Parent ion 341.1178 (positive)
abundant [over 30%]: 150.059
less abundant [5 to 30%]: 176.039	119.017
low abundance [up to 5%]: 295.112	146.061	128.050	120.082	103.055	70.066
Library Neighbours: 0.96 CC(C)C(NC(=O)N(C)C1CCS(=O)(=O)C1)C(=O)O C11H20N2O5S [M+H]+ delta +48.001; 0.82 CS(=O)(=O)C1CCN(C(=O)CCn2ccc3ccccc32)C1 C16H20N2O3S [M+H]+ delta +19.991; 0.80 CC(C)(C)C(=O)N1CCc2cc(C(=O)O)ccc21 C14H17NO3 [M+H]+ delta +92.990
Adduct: [M+H]+
Candidate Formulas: C16H16N6OS (-0.3 ppm), C15H20N2O5S (+3.6 ppm), C13H22FO7P (+5.3 ppm); 80 CHNOPSFCl formulas within 10 ppm
Formula: C15H20N2O5S
Fragments: 295.112 C14H19N2O3S+; 176.039 C6H10NO3S+; 150.059 C5H12NO2S+; 120.082 C8H10N+; 119.017 C4H7O2S+; 70.066 C4H8N+
Smiles: CN(C(=O)NC(Cc1ccccc1)C(=O)O)C1CCS(=O)(=O)C1
Instrument: Bruker timsTOF Pro 2
Collision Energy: stepped 20/40/60 eV
Ccs: 170.8
